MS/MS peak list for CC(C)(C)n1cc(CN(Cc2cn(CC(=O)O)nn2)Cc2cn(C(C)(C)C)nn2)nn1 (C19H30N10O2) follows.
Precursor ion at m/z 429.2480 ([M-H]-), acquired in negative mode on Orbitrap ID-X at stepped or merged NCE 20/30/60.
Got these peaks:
"mass/charge","Abundance","Annotation"
"65.014","0.032","C3HN2-"
"81.033","0.046","C3H3N3-"
"83.061","0.044",""
"93.046","0.033","C5H5N2-"
"96.082","0.074",""
"125.108","0.046",""
"148.063","0.040",""
"149.108","0.058",""
"163.124","0.046",""
"174.103","0.060",""
"190.135","0.027",""
"205.171","0.234",""
"218.141","0.080",""
"234.197","0.027",""
"260.212","0.031",""
"273.183","0.050","C14H21N6-"
"301.188","0.192",""
"329.194","0.280","C14H21N10-"
"429.247","1.000","C19H29N10O2-"
